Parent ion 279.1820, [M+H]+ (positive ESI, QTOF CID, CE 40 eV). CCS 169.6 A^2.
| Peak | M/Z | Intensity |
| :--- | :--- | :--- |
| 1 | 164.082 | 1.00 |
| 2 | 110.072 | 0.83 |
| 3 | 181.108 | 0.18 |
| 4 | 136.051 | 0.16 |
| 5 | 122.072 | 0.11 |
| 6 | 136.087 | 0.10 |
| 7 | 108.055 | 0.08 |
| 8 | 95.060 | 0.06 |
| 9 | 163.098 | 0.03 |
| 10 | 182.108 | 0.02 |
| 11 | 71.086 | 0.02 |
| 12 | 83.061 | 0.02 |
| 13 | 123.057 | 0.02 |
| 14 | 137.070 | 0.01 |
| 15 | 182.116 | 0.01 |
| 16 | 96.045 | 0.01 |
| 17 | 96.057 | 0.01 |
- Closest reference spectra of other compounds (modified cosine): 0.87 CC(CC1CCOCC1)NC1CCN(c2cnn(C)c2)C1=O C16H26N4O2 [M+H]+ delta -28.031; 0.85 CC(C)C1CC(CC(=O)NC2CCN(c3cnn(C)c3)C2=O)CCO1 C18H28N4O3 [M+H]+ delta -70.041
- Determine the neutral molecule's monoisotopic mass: 278.1743
- Which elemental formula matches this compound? C14H22N4O2
- Structure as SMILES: Cn1cc(N2CCC(NC(=O)CC(C)(C)C)C2=O)cn1
